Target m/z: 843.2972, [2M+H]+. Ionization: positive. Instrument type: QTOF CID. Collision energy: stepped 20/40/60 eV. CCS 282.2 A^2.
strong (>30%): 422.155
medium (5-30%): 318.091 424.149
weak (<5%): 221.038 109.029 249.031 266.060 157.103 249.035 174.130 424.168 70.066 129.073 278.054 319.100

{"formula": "C23H23N3O3S", "smiles": "Cc1occc1C(=O)Nc1nc(CC(=O)N2CCCC2C=Cc2ccccc2)cs1"}
